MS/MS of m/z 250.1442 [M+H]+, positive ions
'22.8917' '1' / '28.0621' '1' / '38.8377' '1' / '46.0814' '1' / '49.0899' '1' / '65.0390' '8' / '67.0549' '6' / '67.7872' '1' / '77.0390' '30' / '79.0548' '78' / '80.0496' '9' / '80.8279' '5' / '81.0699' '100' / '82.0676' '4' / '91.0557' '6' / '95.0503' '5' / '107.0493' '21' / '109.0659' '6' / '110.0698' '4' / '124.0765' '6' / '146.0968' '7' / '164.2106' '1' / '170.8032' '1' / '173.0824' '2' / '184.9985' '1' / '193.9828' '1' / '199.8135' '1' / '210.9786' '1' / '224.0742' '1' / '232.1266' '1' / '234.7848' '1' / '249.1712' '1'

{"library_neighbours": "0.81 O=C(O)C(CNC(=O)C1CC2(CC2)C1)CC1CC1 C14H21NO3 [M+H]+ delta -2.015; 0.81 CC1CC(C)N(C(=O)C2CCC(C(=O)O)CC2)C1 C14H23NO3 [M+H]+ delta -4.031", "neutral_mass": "249.1365", "candidate_formulas": "C14H19NO3 (+1.7 ppm), C12H21F2NS (+2.6 ppm), C9H20ClN5O (+5.2 ppm), C7H16FN7O2 (+7.9 ppm); 8 CHNOPSFCl formulas within 10 ppm", "formula": "C14H19NO3", "fragments": "81.0699 C6H9+, 79.0548 C6H7+, 77.0390 C6H5+", "smiles": "C=C1CC(C)(C(=O)NC2CC2C2CC2C(=O)O)C1", "name": "(1RS,1'RS&,2RS,2'RS&)-2'-(1-methyl-3-methylidenecyclobutaneamido)-[1,1'-bi(cyclopropane)]-2-carboxylic acid", "instrument": "Bruker timsTOF Pro 2", "collision_energy": "40 eV"}
